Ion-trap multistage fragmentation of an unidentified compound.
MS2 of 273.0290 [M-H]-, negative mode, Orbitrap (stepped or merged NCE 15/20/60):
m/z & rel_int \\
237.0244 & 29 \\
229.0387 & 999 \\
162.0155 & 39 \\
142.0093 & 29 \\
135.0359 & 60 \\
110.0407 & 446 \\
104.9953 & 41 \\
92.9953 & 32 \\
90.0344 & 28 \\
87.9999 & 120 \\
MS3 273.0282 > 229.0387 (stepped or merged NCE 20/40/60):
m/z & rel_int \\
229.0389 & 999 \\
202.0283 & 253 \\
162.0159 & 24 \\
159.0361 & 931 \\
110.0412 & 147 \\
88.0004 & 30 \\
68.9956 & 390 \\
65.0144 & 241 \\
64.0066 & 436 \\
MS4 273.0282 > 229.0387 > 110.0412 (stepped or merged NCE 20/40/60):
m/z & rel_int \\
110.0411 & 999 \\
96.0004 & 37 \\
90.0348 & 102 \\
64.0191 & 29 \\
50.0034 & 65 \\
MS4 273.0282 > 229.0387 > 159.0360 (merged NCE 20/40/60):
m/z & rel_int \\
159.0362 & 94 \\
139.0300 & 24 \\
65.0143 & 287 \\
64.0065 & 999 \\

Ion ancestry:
C11H5F4N2O2- -(CO2)-> C10H5F4N2- -(CHF3)-> C9H4FN2-
Formula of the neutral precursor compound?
C11H6F4N2O2
Canonical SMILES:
O=C(O)c1cnn(-c2ccc(F)cc2)c1C(F)(F)F
